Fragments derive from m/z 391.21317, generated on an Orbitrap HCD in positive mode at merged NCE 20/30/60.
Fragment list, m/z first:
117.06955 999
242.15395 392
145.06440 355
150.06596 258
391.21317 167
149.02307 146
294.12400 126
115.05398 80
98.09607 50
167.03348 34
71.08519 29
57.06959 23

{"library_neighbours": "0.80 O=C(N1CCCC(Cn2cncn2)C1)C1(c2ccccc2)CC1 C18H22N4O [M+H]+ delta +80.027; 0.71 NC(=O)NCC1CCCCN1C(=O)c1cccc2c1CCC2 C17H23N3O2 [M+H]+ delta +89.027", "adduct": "[M+H]+", "candidate_formulas": "C23H26N4O2 (+0.8 ppm), C10H25F3N10O3 (-1.1 ppm), C14H32ClFN4O5 (+3.5 ppm); 40 CHNOPSFCl formulas within 5 ppm", "formula": "C23H26N4O2", "fragments": "294.12400 C17H16N3O2+, 242.15395 C16H20NO+, 150.06596 C7H8N3O+, 145.06440 C10H9O+, 117.06955 C9H9+", "diagnostic_ions": "57.06959 = butyl cation", "smiles": "Cc1cn2nc(OCC3CCN(C(=O)C4(c5ccccc5)CC4)CC3)ccc2n1"}
